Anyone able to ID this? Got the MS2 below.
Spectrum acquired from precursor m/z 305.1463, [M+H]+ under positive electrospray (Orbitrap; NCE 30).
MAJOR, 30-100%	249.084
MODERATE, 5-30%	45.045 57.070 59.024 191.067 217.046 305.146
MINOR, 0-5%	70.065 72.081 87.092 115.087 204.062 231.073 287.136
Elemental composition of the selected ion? C17H19F2N2O+. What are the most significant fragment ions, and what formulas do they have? 249.084 C13H11F2N2O+, 217.046 C13H7F2O+, 191.067 C12H9F2+, 59.024 CH3N2O+, 57.070 C4H9+, 45.045 CH5N2+. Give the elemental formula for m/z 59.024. CH3N2O+. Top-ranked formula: C17H18F2N2O. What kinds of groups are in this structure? amide; benzene ring; aryl fluoride. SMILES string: CCCCNNC(=O)c1ccc(-c2cccc(F)c2F)cc1.
